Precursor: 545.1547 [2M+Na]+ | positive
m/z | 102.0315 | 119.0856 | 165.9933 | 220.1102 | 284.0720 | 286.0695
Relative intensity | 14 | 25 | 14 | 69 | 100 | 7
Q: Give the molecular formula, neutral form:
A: C14H15NO2S
Q: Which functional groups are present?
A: sulfone; benzene ring; pyridine
Q: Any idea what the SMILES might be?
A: Cc1ccc(CS(=O)(=O)c2ccccn2)cc1C
Q: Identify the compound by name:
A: 2-[(3,4-dimethylphenyl)methanesulfonyl]pyridine
Q: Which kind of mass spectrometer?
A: Bruker timsTOF Pro 2
Q: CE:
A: 40 eV
Q: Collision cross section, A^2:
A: 213.3
